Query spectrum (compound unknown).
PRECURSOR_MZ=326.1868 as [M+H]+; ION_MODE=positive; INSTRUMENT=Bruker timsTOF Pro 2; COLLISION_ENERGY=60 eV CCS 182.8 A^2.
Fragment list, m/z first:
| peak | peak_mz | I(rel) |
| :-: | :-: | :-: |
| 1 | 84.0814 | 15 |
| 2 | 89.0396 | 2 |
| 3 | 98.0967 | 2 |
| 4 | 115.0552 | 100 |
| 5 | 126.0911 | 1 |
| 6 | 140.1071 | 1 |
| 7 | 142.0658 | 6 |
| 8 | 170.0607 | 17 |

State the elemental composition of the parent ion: C19H24N3O2+. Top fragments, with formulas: 170.0607 C11H8NO+, 142.0658 C10H8N+, 84.0814 C5H10N+. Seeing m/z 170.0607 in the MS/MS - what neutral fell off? C8H16N2O. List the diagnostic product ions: 84.0814 = tetrahydropyridinium (piperidine type). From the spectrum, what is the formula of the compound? C19H23N3O2. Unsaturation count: 10. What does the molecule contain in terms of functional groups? amide, benzene ring, piperidine. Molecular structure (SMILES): CCC(=O)NC1CCN(C(=O)c2ccc(-c3ccccc3)[nH]2)CC1.
